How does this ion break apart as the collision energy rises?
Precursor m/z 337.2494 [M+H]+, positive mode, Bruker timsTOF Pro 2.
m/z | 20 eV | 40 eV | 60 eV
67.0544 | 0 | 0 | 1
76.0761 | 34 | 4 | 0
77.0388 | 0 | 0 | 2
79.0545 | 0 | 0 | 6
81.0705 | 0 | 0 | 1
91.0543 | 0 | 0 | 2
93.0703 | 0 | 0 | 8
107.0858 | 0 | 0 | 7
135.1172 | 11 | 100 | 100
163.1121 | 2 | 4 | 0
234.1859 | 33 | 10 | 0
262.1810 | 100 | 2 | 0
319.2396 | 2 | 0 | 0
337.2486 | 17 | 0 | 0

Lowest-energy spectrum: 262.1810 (C16H24NO2+) on top. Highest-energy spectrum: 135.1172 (C10H15+) on top.
FRAGMENTS	262.1810 C16H24NO2+, 234.1859 C15H24NO+, 135.1172 C10H15+, 76.0761 C3H10NO+
FORMULA	C19H32N2O3
SMILES	CC(C)C(NC(=O)C12CC3CC(CC(C3)C1)C2)C(=O)NCCCO
NAME	2-[(adamantan-1-yl)formamido]-N-(3-hydroxypropyl)-3-methylbutanamide
